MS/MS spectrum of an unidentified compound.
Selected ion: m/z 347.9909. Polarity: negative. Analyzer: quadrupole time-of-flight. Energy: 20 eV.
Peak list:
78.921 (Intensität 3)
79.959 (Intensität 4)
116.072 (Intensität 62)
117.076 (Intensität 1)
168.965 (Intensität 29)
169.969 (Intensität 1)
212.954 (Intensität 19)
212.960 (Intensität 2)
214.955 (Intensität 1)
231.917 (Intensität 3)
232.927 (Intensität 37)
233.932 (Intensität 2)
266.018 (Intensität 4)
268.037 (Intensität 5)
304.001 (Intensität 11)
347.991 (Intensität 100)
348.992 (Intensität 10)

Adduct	[M-H]-
Precursor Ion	C12H15BrNO4S-
Diagnostic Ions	78.921 = bromide
Formula	C12H16BrNO4S
Name	2-[N-propyl(4-bromophenyl)methanesulfonamido]acetic acid
Smiles	CCCN(CC(=O)O)S(=O)(=O)Cc1ccc(Br)cc1
